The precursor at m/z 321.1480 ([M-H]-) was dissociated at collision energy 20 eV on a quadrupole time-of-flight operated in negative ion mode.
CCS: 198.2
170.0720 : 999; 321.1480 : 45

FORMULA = C17H18N6O
FRAGMENTS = 170.0720 C10H8N3-
SMILES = O=C(NCCCn1ccnc1)Nc1ccc(-c2ccccc2)nn1
